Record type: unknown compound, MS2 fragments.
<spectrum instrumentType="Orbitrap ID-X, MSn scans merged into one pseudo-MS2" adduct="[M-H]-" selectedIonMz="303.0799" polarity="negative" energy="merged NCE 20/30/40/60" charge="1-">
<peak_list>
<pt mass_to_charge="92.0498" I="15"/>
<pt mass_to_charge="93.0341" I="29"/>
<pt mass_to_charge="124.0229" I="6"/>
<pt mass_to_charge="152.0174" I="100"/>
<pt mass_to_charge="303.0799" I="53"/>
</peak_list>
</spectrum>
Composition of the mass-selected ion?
C15H15N2O3S-
Q: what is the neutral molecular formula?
C15H16N2O3S
Resolved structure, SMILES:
Cc1sc(NC(=O)COc2ccccc2)c(C(N)=O)c1C
